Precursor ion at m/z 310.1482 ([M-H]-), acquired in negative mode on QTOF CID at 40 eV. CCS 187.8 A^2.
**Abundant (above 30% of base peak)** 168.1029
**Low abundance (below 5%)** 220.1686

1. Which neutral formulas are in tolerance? C16H25NO3S (-0.1 ppm), C9H19F6N5 (+3.3 ppm), C13H23F2NO5 (+3.4 ppm); 25 CHNOPSFCl formulas within 10 ppm
2. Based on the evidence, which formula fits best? C16H25NO3S
3. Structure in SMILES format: O=C(O)C1CC2CCCCC2N1C(=O)CC1CCSCC1
